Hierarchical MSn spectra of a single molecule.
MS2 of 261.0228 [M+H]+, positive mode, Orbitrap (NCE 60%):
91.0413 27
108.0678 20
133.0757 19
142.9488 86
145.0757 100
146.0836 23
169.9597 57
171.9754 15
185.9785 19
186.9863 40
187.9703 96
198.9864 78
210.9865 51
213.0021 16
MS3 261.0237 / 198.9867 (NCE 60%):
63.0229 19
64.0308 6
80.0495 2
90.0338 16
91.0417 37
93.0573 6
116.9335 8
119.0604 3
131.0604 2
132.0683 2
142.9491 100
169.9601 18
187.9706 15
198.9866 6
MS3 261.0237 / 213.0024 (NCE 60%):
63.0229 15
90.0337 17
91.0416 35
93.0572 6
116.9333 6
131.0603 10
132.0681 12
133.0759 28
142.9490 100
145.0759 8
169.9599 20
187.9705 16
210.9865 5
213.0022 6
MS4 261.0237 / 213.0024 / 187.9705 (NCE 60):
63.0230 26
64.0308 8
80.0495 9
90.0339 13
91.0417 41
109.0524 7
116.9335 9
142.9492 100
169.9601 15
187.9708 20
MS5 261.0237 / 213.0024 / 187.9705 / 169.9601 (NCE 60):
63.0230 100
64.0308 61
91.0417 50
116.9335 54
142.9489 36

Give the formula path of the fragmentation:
C9H14BrN2O2+, minus C2H6O2 gives C7H8BrN2+
C9H14BrN2O2+, minus CH4O2 gives C8H10BrN2+
1. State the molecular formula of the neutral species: C9H13BrN2O2
2. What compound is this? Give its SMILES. c1cc(NC(CO)CO)nc(C)c1Br
